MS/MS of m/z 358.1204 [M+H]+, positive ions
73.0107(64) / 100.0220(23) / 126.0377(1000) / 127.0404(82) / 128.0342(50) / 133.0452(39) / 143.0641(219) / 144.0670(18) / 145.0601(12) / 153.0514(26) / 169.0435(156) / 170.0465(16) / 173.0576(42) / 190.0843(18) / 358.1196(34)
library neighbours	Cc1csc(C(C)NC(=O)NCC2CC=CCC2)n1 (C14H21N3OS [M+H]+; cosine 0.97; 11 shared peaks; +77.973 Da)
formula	C16H18F3N3OS
precursor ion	C16H19F3N3OS+
fragments	173.0576 C9H8F3+; 169.0435 C7H9N2OS+; 143.0641 C6H11N2S+; 133.0452 C9H6F+; 126.0377 C6H8NS+
smiles	Cc1csc(C(C)NC(=O)NCc2ccccc2CC(F)(F)F)n1
name	3-[1-(4-methyl-1,3-thiazol-2-yl)ethyl]-1-{[2-(2,2,2-trifluoroethyl)phenyl]methyl}urea
instrument	Bruker timsTOF Pro 2
collision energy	stepped 20/40/60 eV
ccs	175.1
